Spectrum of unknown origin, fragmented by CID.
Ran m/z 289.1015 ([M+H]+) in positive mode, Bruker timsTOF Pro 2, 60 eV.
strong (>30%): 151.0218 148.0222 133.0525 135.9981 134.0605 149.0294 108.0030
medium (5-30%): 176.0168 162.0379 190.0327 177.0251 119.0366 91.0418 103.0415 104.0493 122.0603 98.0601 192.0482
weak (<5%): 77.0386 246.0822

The [M+H]+ assignment implies a neutral mass of 289.1015 - 1.0073 = 288.0942 Da.
Taking C15H16N2O2S from the 43 candidates at 10 ppm (+3.4 ppm error, RDBE 9).
Reading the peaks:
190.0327 C10H8NOS+, loss of C5H9NO
177.0251 C9H7NOS+, loss of C6H10NO
176.0168 C9H6NOS+, loss of C6H11NO
162.0379 C9H8NS+, loss of C6H9NO2
149.0294 C8H7NS+, loss of C7H10NO2
148.0222 C8H6NS+, loss of C7H11NO2
98.0601 C5H8NO+, loss of C10H9NOS
Record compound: 2-(4-methoxyphenyl)-5-(pyrrolidine-1-carbonyl)-1,3-thiazole [C15H16N2O2S] COc1ccc(-c2ncc(C(=O)N3CCCC3)s2)cc1
